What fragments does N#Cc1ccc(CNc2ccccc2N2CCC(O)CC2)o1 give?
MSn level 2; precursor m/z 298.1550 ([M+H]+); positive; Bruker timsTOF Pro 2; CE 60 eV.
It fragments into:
MINOR, 0-5%	156.081	106.066	77.039
MODERATE, 5-30%	173.108	147.092	145.077	135.092	133.076	132.069	130.066	121.076	118.062	108.068	107.061	94.066	93.058	92.050	80.050
MAJOR, 30-100%	119.061
